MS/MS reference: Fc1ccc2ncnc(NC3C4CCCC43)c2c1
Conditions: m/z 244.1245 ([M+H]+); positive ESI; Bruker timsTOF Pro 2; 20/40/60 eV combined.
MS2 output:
Mass  Abund  ion
77.0385  0.02  C6H5+
79.0545  0.05  C6H7+
81.0702  0.06  C6H9+
100.0183  0.02
120.0248  0.05
147.0360  0.17  C8H4FN2+
149.0519  0.06  C8H6FN2+
164.0625  0.47  C8H7FN3+
176.0633  0.12  C9H7FN3+
244.1259  1.00  C14H15FN3+
CCS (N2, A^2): 157.9
